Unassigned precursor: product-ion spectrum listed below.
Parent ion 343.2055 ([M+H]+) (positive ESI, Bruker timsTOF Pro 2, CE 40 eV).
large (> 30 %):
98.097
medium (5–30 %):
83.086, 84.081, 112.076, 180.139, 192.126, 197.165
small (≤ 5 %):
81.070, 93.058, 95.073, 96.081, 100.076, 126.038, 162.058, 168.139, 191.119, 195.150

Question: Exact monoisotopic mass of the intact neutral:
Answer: 342.1977
Question: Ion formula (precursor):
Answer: C17H31N2O3S+
Question: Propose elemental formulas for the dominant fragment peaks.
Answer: 197.165 C11H21N2O+; 180.139 C11H18NO+; 112.076 C6H10NO+; 98.097 C6H12N+; 84.081 C5H10N+
Question: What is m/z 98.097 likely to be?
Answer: C6H12N+
Question: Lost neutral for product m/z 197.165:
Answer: C6H10O2S
Question: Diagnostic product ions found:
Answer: 84.081 = tetrahydropyridinium (piperidine type)
Question: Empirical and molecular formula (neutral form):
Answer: C17H30N2O3S
Question: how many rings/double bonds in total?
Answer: 4
Question: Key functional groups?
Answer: lactam; sulfonamide; piperidine
Question: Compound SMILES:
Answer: CC1CC(CS(=O)(=O)N2CCC(CN3CCCCC3=O)CC2)C1
